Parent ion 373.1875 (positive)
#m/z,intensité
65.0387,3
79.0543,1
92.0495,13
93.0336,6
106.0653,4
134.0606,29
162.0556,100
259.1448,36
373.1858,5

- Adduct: [M+H]+
- Formula: C19H24N4O4
- Detected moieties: amide, methoxy, benzene ring
- 2D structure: COCc1nc(C2CCCCCN2C(=O)c2cccc(NC(C)=O)c2)no1
- What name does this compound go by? N-(3-{2-[5-(methoxymethyl)-1,2,4-oxadiazol-3-yl]azepane-1-carbonyl}phenyl)acetamide
- Instrument: Bruker timsTOF Pro 2
- CE: stepped 20/40/60 eV
- CCS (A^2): 189.1
